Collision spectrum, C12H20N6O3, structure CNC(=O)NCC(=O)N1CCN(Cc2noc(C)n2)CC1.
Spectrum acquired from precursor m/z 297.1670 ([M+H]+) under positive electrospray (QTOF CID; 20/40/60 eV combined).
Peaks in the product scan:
dominant [30-100%] | 99.092,156.114,182.093,183.125,240.146
intermediate [5-30%] | 111.093,153.066,266.126
CCS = 163.0
